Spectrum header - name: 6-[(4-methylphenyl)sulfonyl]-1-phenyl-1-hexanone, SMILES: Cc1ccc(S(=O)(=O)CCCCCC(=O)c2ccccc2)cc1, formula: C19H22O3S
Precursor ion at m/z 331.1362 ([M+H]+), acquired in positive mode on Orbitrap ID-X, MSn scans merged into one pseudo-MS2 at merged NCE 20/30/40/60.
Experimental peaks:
ABUNDANT (above 30% of base peak)	105.033 [C7H5O+]	331.136 [C19H23O3S+]	129.070 [C10H9+]	157.101 [C12H13+]	128.062 [C10H8+]	51.023 [C4H3+]	91.054 [C7H7+]
LESS ABUNDANT (5-30%)	95.049 [C6H7O+]
